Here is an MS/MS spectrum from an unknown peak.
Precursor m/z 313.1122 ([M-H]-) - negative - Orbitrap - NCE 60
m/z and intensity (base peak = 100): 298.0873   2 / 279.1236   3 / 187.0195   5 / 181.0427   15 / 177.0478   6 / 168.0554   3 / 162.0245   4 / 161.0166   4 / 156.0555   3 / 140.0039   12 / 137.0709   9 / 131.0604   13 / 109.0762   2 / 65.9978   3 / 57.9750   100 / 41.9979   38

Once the [M-H]- adduct is accounted for, M = 313.1122 + 1.0073 = 314.1195 Da.
Note: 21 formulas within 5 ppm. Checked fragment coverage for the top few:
C8H22N6O3S2 0.0 ppm, 63%
C16H18N4OS -2.1 ppm, 100%
C9H15FN10S +2.8 ppm, 63%
A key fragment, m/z 131.0604, matches C8H7N2- derived from C16H18N4OS and has no counterpart in C8H22N6O3S2.
Of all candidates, C16H18N4OS explains the product ions best (-2.1 ppm, RDBE 10).
Proposed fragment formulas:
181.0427 C8H9N2OS-, loss of C8H8N2
177.0478 C9H9N2S-, loss of C7H8N2O
161.0166 C8H5N2S-, loss of C8H12N2O
140.0039 C5H4N2OS-, loss of C11H13N2
137.0709 C7H9N2O-, loss of C9H8N2S
131.0604 C8H7N2-, loss of C8H10N2OS
41.9979 CNO-, loss of C15H17N3S; cyanate
Annotation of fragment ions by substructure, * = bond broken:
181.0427 *CSc1nc(=O)cc(CCC)[nH]1
177.0478 *SCc1nc2ccccc2n1C
161.0166 *SCc1nc2ccccc2n1*
137.0709 *c1nc(=O)cc(CCC)[nH]1
Classification: Benzimidazoles
The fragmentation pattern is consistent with CCCc1cc(=O)nc(SCc2nc3ccccc3n2C)[nH]1, formula C16H18N4OS.
Closely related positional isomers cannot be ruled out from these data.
